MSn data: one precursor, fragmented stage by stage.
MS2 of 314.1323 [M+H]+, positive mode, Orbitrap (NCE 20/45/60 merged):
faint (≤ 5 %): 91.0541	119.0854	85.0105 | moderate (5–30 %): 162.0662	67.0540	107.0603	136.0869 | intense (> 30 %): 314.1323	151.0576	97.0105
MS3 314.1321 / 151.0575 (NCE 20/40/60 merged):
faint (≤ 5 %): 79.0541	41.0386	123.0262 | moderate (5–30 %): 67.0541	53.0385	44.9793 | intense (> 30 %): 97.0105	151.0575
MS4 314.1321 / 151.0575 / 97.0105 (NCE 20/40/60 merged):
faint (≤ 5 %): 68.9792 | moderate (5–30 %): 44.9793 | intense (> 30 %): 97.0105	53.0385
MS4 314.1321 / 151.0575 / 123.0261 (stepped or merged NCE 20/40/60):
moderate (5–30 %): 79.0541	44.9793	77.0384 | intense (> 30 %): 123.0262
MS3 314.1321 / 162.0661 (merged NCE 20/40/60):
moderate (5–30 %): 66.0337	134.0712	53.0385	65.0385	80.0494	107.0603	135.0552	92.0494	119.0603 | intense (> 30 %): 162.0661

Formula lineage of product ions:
C17H20N3OS+, minus C8H9N3O gives C9H11S+, minus C4H6 gives C5H5S+
C17H20N3OS+, minus C8H9N3O gives C9H11S+, minus C2H4 gives C7H7S+
C17H20N3OS+, minus C9H12S gives C8H8N3O+
{"formula": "C17H19N3OS", "smiles": "C1CCC(C(=O)N2CCc3ncncc3C2)(c2cccs2)C1"}
